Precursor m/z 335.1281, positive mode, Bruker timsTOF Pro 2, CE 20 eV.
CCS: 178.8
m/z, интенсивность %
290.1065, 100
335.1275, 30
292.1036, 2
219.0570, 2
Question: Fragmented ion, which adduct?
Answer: [M+H]+
Question: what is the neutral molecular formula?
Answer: C16H19ClN4O2
Question: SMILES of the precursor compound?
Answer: N#Cc1ccc(Cl)cc1N1CCN(C2(C(N)=O)CCOC2)CC1
